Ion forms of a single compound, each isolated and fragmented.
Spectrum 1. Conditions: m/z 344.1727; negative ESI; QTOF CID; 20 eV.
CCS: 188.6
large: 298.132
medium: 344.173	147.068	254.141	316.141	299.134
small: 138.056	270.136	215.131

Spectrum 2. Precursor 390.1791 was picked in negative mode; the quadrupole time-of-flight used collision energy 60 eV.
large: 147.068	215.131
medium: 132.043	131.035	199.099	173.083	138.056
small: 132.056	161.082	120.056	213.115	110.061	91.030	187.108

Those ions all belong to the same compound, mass 345.1800 from 344.1727 as [M-H]-; 345.1809 from 390.1791 as [M+HCOO]-.
1. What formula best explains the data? C17H23N5O3
2. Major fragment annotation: from the [M+HCOO]- precursor, 215.131 C12H15N4-, 199.099 C11H11N4-, 173.083 C9H9N4-, 147.068 C7H7N4-, 138.056 C7H8NO2-
3. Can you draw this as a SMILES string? Cn1ncc2c(N3CCC(C(=O)NCC(=O)OCC)CC3)ccnc21
